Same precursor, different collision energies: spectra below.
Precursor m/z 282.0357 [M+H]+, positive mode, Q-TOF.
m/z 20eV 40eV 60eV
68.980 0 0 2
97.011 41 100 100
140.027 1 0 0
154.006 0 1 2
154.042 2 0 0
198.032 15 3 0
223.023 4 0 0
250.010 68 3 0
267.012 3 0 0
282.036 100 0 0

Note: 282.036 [C13H13ClNO2S+] is the top peak at low CE, replaced by 97.011 [C5H5S+] once the energy is high.
{"formula": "C13H12ClNO2S", "smiles": "COC(=O)c1ccc(NCc2ccsc2)cc1Cl"}
